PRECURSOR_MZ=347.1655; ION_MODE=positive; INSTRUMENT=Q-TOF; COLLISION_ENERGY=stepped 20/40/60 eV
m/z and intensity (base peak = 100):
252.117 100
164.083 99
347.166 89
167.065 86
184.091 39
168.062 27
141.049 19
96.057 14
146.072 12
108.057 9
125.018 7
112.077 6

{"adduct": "[M+H]+", "neutral_mass": "346.1576", "candidate_formulas": "C12H25ClF2N4O3 (-0.3 ppm), C16H22N6OS (+1.9 ppm), C18H23ClN4O (+6.3 ppm), C16H27FN2OS2 (+9.6 ppm); 59 CHNOPSFCl formulas within 10 ppm", "formula": "C16H22N6OS", "fragments": "252.117 C12H18N3OS+; 167.065 C8H11N2S+; 164.083 C8H10N3O+", "smiles": "Cc1csc(N2CCN(C(=O)CCCNc3ncccn3)CC2)n1"}
